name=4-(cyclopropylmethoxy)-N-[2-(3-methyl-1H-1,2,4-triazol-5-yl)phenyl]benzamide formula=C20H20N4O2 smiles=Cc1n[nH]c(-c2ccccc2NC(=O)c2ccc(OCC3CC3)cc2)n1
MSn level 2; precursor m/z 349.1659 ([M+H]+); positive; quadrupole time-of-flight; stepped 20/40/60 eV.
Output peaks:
93.034 10 C6H5O+
121.029 100 C7H5O2+
175.076 56 C11H11O2+
